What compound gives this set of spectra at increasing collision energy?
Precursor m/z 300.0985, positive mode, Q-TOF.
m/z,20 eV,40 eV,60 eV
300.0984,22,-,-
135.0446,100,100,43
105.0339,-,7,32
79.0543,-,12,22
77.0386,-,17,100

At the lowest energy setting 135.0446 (C8H7O2+) is the base peak; at the highest, 77.0386 (C6H5+) is.
1. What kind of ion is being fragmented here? [M+H]+
2. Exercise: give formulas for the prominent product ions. 135.0446 C8H7O2+, 105.0339 C7H5O+, 79.0543 C6H7+, 77.0386 C6H5+
3. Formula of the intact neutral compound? C15H13N3O4
4. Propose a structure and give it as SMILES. Cc1occc1-c1nnc(NCc2cccc3c2OCO3)o1
